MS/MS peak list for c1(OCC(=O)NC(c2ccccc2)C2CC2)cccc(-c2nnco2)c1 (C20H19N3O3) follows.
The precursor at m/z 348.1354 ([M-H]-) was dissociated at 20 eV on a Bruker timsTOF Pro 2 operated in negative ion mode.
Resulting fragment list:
strong (>30%): 161.0360 [C8H5N2O2-] 290.1309 [C18H16N3O-]
medium (5-30%): 118.0287 [C7H4NO-] 348.1353 [C20H18N3O3-]
weak (<5%): 247.1214
CCS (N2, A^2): 182.5
